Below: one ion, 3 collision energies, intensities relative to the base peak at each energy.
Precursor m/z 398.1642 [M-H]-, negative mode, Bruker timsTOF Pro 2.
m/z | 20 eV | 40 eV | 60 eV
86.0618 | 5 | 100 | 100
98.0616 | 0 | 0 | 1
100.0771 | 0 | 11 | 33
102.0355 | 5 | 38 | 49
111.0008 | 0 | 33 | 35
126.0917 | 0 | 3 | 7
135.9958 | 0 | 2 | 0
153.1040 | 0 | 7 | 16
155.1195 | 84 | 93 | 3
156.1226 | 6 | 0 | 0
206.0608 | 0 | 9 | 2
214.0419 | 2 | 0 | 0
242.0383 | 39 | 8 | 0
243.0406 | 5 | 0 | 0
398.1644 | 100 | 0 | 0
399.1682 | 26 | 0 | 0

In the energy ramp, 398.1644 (C22H25ClN3O2-) starts as the base peak and 86.0618 (C4H8NO-) ends as it.
Annotate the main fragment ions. 242.0383 C14H9ClNO-, 155.1195 C8H15N2O-, 153.1040 C8H13N2O-, 111.0008 C6H4Cl-, 102.0355 C7H4N-, 100.0771 C5H10NO-, 86.0618 C4H8NO-. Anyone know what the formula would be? C22H26ClN3O2. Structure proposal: CC(C)C(=O)N1CCN(C(=O)NC(c2ccccc2)c2ccc(Cl)cc2)CC1. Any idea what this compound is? N-[(4-chlorophenyl)(phenyl)methyl]-4-(2-methylpropanoyl)piperazine-1-carboxamide.
